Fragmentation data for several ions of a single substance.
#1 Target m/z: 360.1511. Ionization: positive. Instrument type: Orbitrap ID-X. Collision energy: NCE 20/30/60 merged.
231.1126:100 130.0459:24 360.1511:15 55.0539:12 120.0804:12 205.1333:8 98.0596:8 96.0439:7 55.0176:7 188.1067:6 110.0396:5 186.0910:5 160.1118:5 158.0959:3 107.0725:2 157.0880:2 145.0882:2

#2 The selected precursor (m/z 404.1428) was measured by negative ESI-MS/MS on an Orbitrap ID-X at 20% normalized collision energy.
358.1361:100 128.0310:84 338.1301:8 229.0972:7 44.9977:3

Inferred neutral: 359.1438 from 360.1511 as [M+H]+; 359.1446 from 404.1428 as [M+HCOO]-
1. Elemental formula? C19H19F2N3O2
2. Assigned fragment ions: from the [M+HCOO]- precursor, 358.1361 C19H18F2N3O2-, 338.1301 C19H17FN3O2-, 229.0972 C13H13N2O2-
3. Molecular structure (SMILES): Fc1cccc(F)c1NC(=O)NCC1CC(=O)N(c2ccc(C)cc2)C1
